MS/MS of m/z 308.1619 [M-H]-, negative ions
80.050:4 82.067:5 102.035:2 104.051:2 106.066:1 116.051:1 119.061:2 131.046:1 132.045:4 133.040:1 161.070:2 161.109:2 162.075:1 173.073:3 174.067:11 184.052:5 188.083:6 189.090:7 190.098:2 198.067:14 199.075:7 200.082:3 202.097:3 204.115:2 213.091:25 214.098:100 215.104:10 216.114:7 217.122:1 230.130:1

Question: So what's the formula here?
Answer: C15H23N3O4
Question: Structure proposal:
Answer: C1(COC)(C(=O)O)CCCN1C(=O)c1cn(C)nc1C(C)C
Question: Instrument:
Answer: Bruker timsTOF Pro 2
Question: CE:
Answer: 60 eV
Question: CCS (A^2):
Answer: 173.3
